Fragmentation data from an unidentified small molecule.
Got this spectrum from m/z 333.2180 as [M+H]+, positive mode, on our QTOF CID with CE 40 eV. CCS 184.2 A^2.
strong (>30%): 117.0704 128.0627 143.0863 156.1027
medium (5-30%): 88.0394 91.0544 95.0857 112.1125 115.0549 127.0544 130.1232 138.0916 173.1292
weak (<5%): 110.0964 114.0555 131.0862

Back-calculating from [M+H]+, 333.2180 - 1.0073 yields a neutral mass of 332.2107 Da.
Candidates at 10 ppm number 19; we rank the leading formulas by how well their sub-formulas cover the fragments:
C19H28N2O3 +2.2 ppm, 99%
C17H25FN6 -5.3 ppm, 74%
C24H28O -9.9 ppm, 66%
Since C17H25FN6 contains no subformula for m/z 156.1027, and C19H28N2O3 yields C8H14NO2+, the latter is preferred.
On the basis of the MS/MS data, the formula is C19H28N2O3 (+2.2 ppm; 7 rings and double bonds).
Diagnostic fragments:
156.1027 C8H14NO2+, loss of C11H15NO
143.0863 C11H11+, loss of C8H18N2O3
130.1232 C7H16NO+, loss of C12H13NO2
128.0627 C10H8+, loss of C9H21N2O3
117.0704 C9H9+, loss of C10H20N2O3
115.0549 C9H7+, loss of C10H22N2O3
112.1125 C7H14N+, loss of C12H15NO3
Possible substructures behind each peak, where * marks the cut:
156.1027 *C(=O)N1CC(C)CC(CO)C1
130.1232 *N1CC(C)CC(CO)C1
112.1125 *CC1CC(C)CN(*)C1
This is 3-(hydroxymethyl)-5-methyl-N-(2-phenyloxan-4-yl)piperidine-1-carboxamide (C19H28N2O3): CC1CC(CO)CN(C(=O)NC2CCOC(c3ccccc3)C2)C1
